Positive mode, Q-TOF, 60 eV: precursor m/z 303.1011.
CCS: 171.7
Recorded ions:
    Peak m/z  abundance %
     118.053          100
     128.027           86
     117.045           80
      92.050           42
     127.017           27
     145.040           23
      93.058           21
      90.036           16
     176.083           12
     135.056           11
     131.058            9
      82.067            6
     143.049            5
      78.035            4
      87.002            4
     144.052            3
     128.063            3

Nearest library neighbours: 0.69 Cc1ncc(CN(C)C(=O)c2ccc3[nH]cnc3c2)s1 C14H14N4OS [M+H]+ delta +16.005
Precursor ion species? [M+H]+
Composition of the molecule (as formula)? C15H15ClN4O
Key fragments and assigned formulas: 145.040 C8H5N2O+, 128.027 C6H7ClN+, 118.053 C7H6N2+, 117.045 C7H5N2+, 92.050 C6H6N+
Elucidated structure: CN(Cc1cc(Cl)cn1C)C(=O)c1ccc2[nH]cnc2c1
